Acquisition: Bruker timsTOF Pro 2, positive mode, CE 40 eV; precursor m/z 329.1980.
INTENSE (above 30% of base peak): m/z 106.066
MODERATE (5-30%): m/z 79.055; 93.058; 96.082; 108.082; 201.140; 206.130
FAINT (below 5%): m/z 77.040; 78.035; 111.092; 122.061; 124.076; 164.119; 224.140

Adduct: [M+H]+
Formula: C18H24N4O2
Smiles: Cc1ncccc1CN1CCCC(O)(Cc2nc(C3CC3)no2)C1
Name: 3-[(3-cyclopropyl-1,2,4-oxadiazol-5-yl)methyl]-1-[(2-methylpyridin-3-yl)methyl]piperidin-3-ol
